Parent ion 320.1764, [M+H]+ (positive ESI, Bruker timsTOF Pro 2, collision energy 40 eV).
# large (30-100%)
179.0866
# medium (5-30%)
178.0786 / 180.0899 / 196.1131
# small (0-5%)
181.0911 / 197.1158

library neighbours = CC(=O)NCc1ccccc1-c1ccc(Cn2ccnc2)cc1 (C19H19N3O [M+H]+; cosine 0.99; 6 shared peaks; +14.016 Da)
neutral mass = 319.1685
candidate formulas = C20H21N3O (+2.1 ppm), C12H22F5N3O (+2.6 ppm), C10H22FN9S (-3.7 ppm), C14H26ClN3O3 (+8.9 ppm); 23 CHNOPSFCl formulas within 10 ppm
formula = C20H21N3O
smiles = CCC(=O)NCc1ccccc1-c1ccc(Cn2ccnc2)cc1
name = N-({4'-[(1H-imidazol-1-yl)methyl]-[1,1'-biphenyl]-2-yl}methyl)propanamide
